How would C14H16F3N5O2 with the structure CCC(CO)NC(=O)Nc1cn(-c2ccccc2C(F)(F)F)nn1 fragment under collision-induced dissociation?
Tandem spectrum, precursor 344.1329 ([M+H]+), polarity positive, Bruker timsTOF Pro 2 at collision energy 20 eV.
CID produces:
72.0808 6 C4H10N+
90.0913 45 C4H12NO+
154.0471 4
181.0579 84
201.0638 100
227.0435 2
229.0700 55 C9H8F3N4+
255.0491 56 C10H6F3N4O+
272.0753 4 C10H9F3N5O+
273.0583 6 C13H7F2N4O+
298.1165 2
344.1329 62 C14H17F3N5O2+
CCS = 175.2
